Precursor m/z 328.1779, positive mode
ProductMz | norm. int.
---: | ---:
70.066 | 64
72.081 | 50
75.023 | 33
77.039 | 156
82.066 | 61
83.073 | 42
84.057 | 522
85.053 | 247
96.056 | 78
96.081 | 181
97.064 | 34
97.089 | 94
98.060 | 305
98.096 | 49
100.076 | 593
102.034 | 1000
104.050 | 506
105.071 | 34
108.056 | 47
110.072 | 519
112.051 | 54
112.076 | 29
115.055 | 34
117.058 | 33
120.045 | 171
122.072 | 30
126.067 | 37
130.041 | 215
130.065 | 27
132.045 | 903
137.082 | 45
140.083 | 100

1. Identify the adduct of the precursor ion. [M+H]+
2. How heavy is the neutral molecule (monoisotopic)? 327.1695
3. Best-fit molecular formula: C17H21N5O2
4. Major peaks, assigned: 132.045 C8H6NO+, 110.072 C5H8N3+, 104.050 C7H6N+, 102.034 C7H4N+, 100.076 C5H10NO+, 98.060 C5H8NO+, 96.081 C6H10N+, 84.057 C3H6N3+
5. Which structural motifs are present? tertiary amine, nitrile, benzene ring, morpholine
6. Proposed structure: Cn1cnnc1C1CN(CCCOc2cccc(C#N)c2)CCO1
7. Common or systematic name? 3-{3-[2-(4-methyl-4H-1,2,4-triazol-3-yl)morpholin-4-yl]propoxy}benzonitrile
8. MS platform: Bruker timsTOF Pro 2
9. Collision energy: 60 eV
10. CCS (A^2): 172.6
